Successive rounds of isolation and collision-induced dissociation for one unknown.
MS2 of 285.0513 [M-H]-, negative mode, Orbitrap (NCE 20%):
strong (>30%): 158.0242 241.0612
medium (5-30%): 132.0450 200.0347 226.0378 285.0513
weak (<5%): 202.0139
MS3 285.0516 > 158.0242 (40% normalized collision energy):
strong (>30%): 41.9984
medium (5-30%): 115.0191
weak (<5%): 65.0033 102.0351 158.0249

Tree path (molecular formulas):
C14H9N2O5- -(C5H5NO3)-> C9H4NO2-
- Which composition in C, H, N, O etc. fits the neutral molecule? C14H10N2O5
- Proposed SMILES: Cc1cc(C(=O)Nc2ccc3oc(C(=O)O)cc3c2)on1
